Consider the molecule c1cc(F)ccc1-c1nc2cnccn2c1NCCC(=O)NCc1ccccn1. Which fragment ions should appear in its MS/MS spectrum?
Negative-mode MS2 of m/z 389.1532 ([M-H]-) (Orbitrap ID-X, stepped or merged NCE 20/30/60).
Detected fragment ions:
large: 149.0715 [C8H9N2O-],227.0732 [C12H8FN4-]
medium: 92.0500 [C6H6N-],133.0401 [C7H5N2O-],389.1521 [C21H18FN6O-]
small: 131.0608 [C8H7N2-],239.0736 [C13H8FN4-],255.1057 [C14H12FN4-]
